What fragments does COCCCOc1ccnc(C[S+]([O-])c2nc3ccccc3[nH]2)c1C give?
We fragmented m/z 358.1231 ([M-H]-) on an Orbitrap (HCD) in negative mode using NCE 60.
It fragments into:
164.0045	1000 [C7H4N2OS-],
116.0376	119 [C7H4N2-],
132.0324	102,
162.9968	34 [C7H3N2OS-],
171.0117	20
